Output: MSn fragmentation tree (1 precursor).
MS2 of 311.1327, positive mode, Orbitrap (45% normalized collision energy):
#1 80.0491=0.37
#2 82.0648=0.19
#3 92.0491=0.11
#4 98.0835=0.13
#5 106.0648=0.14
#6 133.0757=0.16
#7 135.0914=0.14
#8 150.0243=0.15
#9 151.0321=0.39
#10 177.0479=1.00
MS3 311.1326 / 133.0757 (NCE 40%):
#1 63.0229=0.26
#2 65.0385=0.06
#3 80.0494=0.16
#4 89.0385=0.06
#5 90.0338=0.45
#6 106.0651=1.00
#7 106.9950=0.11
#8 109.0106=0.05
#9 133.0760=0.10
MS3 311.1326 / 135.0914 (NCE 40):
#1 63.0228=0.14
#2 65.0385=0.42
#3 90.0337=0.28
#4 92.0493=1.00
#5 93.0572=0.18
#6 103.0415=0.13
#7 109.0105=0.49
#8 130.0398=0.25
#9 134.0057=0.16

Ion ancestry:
C17H19N4S+, minus C9H10N2S gives C8H9N2+
C17H19N4S+, minus C9H8N2S gives C8H11N2+
Name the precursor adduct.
[M+H]+
Which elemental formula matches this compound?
C17H18N4S
Name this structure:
3-{4-[(pyridin-4-yl)methyl]piperazin-1-yl}-1,2-benzothiazole
Annotated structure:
c1ccc2c(N3CCN(Cc4ccncc4)CC3)nsc2c1
